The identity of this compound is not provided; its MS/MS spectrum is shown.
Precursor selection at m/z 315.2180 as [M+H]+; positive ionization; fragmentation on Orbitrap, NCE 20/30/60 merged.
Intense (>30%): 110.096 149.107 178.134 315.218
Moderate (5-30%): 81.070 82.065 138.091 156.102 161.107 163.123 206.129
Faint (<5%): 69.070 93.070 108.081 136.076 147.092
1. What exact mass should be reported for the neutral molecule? 314.2107
2. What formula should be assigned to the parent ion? C18H27N4O+
3. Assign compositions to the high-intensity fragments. 178.134 C10H16N3+; 149.107 C9H13N2+; 110.096 C7H12N+
4. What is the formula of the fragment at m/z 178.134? C10H16N3+
5. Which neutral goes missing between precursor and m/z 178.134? C8H11NO
6. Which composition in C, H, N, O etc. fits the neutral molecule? C18H26N4O
7. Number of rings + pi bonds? 8
8. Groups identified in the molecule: amide, secondary amine, aniline nitrogen, pyridine, pyrrolidine
9. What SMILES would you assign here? CN(C)c1nccc2c1CN(C(=O)C13CCCC1NCC3)CC2
